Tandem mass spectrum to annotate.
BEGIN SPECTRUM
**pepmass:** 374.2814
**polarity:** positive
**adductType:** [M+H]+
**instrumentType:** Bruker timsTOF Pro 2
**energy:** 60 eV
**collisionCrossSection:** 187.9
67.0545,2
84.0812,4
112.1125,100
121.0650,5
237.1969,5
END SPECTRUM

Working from [M+H]+: M = 374.2814 - 1.0073 = 373.2741 Da.
Of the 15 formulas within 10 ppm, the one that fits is C22H35N3O2 (+3.2 ppm, RDBE 7).
Candidate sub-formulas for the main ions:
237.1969 C14H25N2O+, loss of C8H11NO
121.0650 C8H9O+, loss of C14H27N3O
112.1125 C7H14N+, loss of C15H22N2O2
84.0812 C5H10N+, loss of C17H26N2O2; tetrahydropyridinium (piperidine type)
Substructure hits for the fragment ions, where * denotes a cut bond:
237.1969 *C(=O)N1CCC(CCN2CCCCC2C)CC1
121.0650 *CCc1ccc(O)cc1
112.1125 *CN1CCCCC1C
Our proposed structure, C(Cc1ccc(O)cc1)NC(=O)N1CCC(CCN2CCCCC2C)CC1, matches the formula C22H35N3O2.
Because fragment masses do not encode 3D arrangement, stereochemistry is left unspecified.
